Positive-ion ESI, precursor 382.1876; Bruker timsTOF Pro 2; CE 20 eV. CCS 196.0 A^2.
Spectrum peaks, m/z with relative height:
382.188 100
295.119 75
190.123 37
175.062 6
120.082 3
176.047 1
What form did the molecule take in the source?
[M+H]+
Identify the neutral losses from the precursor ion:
C4H9NO (morpholine) to 295.119
Which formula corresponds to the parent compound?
C20H23N5O3
Structure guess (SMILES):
Cn1ncc2c(O)c(C(=O)NC(CN3CCOCC3)c3ccccc3)cnc21
